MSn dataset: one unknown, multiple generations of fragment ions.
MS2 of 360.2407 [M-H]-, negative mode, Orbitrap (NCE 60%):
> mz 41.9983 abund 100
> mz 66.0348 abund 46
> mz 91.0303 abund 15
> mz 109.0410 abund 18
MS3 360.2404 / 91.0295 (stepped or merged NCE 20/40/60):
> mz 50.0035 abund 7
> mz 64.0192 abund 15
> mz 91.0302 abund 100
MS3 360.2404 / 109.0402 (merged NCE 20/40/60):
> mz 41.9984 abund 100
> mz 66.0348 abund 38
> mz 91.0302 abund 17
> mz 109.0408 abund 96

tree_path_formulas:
C19H30N5O2-, minus C14H27N3O2 gives C5H3N2-
C19H30N5O2-, minus C14H25N3O gives C5H5N2O-
formula: C19H31N5O2
smiles: CN1CCC(N2CCC(CCNC(=O)c3ccc(C(N)=O)[nH]3)CC2)CC1
